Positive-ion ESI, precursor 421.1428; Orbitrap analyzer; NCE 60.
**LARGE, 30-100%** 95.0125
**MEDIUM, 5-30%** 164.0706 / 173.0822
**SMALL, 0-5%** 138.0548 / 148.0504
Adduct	[M+H]+
Neutral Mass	420.1346
Precursor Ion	C21H18FN6O3+
Formula	C21H17FN6O3
Rdbe	16
Smiles	O=C(c1ccco1)N1CCN(c2ncncc2-c2nc(-c3ccccc3F)no2)CC1
